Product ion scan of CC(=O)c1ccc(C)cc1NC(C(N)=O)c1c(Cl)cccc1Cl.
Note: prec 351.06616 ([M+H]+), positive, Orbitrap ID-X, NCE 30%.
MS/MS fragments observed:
Large (>30%) at m/z 288.03503 [C16H12Cl2N+],306.04541 [C16H14Cl2NO+].
Medium (5-30%) at m/z 134.06029 [C8H8NO+],149.08383,160.07613 [C10H10NO+],172.95601,173.98766 [C7H6Cl2N+],264.03470 [C14H12Cl2N+].
